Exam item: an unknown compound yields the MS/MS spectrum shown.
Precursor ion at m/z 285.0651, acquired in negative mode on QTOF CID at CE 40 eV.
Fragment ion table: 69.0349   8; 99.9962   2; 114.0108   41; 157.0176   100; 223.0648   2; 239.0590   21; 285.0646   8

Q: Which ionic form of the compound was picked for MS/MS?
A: [M-H]-
Q: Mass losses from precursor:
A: CH2O2 (formic acid (or H2O + CO)) to 239.0590
Q: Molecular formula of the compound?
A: C12H15ClN2O4
Q: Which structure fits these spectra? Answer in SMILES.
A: Cn1cc(Cl)cc1C(=O)N1CCC(O)(C(=O)O)CC1
